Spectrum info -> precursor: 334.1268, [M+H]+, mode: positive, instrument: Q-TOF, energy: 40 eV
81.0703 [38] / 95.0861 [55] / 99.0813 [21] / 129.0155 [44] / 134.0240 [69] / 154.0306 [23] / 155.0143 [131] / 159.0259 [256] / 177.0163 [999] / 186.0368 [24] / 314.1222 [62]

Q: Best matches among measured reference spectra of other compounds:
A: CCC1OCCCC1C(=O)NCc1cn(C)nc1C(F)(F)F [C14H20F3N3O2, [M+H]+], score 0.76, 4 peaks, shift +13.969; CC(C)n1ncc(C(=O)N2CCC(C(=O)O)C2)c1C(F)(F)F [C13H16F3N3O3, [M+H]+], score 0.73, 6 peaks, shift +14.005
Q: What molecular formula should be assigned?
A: C15H18F3NO4
Q: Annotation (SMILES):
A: Cc1occ(C(F)(F)F)c1C(=O)N1CCCC(CC(=O)O)CC1
Q: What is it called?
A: 2-{1-[2-methyl-4-(trifluoromethyl)furan-3-carbonyl]azepan-4-yl}acetic acid
